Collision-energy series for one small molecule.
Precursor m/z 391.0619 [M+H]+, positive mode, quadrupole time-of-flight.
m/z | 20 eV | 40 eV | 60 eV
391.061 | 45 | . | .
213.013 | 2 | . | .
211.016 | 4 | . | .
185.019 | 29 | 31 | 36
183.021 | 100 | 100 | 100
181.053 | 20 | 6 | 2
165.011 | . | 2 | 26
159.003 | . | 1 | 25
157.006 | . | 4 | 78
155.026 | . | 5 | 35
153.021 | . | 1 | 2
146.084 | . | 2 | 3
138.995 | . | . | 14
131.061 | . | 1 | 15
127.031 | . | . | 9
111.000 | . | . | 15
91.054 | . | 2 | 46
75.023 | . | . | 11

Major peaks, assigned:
183.021 C9H8ClO2+; 181.053 C9H10ClN2+; 165.011 C9H6ClO+; 157.006 C7H6ClO2+; 155.026 C8H8ClO+; 138.995 C7H4ClO+; 131.061 C8H7N2+; 111.000 C6H4Cl+
State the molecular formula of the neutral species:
C19H16Cl2N2O3
Structure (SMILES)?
CCN(C(=O)Cc1cc(Cl)c2c(c1)OCCO2)c1ccc(C#N)c(Cl)c1
Compound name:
2-(8-chloro-2,3-dihydro-1,4-benzodioxin-6-yl)-N-(3-chloro-4-cyanophenyl)-N-ethylacetamide
